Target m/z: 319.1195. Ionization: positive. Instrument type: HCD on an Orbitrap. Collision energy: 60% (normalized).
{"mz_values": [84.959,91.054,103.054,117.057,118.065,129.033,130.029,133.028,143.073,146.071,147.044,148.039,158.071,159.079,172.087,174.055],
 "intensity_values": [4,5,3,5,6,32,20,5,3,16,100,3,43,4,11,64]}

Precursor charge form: [M+H]+. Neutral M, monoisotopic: 318.1117. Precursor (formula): C18H15N4O2+. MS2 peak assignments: 174.055 C10H8NO2+; 158.071 C9H8N3+; 146.071 C8H8N3+; 130.029 C8H4NO+; 129.033 C9H5O+. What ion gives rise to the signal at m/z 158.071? C9H8N3+. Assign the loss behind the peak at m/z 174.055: C8H7N3. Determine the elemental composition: C18H14N4O2. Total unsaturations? 14. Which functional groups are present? imide; benzene ring; pyridine; pyrazole. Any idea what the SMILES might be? O=C1c2ccccc2C(=O)N1CCn1ccc(-c2cccnc2)n1.
